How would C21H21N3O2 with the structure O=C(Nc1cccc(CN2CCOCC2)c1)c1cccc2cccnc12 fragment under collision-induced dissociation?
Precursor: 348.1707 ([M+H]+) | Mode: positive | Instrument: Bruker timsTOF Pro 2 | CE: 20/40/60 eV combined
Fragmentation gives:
major [over 30%]	261.1027 [C17H13N2O+],156.0448 [C10H6NO+],348.1711 [C21H22N3O2+],128.0497 [C9H6N+]
moderate [5 to 30%]	243.0917 [C17H11N2+],218.0939,217.0878,246.0779 [C16H10N2O+],242.0838 [C17H10N2+]
minor [up to 5%]	259.0866 [C17H11N2O+],216.0803,330.1596 [C21H20N3O+],204.0807,101.0386 [C8H5+],233.1069 [C16H13N2+]
CCS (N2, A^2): 188.0
